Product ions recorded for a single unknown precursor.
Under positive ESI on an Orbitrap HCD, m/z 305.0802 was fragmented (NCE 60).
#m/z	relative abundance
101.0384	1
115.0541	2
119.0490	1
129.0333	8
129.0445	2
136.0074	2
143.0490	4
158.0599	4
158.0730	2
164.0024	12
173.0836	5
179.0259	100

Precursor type [M+H]+; M(neutral) = 305.0802 - 1.0073 = 304.0729 Da.
Mass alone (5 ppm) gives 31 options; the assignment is C14H13ClN4O2, error +0.7 ppm, RDBE 10.
The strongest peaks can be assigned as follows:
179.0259 C10H8ClO+, loss of C4H6N4O
164.0024 C9H5ClO+, loss of C5H9N4O
143.0490 C10H7O+, loss of C4H7ClN4O
Fragment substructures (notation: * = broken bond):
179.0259 *c1ccc(-c2ccc(*)c(Cl)c2)o1
ID: COc1ccc(-c2ccc(CNn3cnnc3)o2)cc1Cl  FORMULA: C14H13ClN4O2
